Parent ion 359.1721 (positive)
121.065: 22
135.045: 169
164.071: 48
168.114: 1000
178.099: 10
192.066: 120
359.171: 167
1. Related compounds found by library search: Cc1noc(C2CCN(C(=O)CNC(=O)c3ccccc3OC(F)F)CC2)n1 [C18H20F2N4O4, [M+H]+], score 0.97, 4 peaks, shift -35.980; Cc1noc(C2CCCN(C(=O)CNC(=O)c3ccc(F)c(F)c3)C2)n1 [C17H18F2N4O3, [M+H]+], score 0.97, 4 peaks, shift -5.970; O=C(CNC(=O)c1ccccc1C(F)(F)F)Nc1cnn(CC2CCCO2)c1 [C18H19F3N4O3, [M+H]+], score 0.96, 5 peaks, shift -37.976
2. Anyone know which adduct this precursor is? [M+H]+
3. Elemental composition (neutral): C18H22N4O4
4. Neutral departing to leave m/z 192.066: C8H13N3O
5. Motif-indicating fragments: 135.045 = methylenedioxybenzyl or methoxybenzoyl
6. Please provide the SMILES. COc1cccc(C(=O)NCC(=O)Nc2cnn(CC3CCCO3)c2)c1
7. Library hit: 2-[(3-methoxyphenyl)formamido]-N-{1-[(oxolan-2-yl)methyl]-1H-pyrazol-4-yl}acetamide
8. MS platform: Bruker timsTOF Pro 2
9. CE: 20 eV
10. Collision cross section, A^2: 197.1
